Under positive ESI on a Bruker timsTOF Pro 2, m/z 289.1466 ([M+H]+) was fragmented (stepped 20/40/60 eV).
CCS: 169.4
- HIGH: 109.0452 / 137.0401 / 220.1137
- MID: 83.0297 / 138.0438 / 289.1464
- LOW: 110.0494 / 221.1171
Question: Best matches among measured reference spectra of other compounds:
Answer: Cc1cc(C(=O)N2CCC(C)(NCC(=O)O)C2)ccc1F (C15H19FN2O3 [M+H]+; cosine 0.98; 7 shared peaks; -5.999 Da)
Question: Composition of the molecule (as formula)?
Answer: C15H17FN4O
Question: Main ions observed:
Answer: 220.1137 C13H15FNO+; 137.0401 C8H6FO+; 109.0452 C7H6F+
Question: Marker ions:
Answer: 109.0452 = fluorobenzyl
Question: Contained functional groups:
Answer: amide; benzene ring; piperidine; aryl fluoride
Question: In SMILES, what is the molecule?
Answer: Cc1ccc(C(=O)N2CCC(n3cncn3)CC2)cc1F
Question: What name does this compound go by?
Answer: 1-(3-fluoro-4-methylbenzoyl)-4-(1H-1,2,4-triazol-1-yl)piperidine
